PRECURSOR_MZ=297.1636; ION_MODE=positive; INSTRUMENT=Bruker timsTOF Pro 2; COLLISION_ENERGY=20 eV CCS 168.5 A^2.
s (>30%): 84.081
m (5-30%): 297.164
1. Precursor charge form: [M+H]+
2. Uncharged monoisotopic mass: 296.1558
3. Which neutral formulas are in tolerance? C15H24N2O2S (+1.6 ppm), C10H25ClN6S (+4.5 ppm), C8H21FN8OS (+6.8 ppm); 24 CHNOPSFCl formulas within 10 ppm
4. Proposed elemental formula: C15H24N2O2S
5. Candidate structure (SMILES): C1CC(N(C)S(=O)(=O)c2ccccc2C(C)C)CCN1
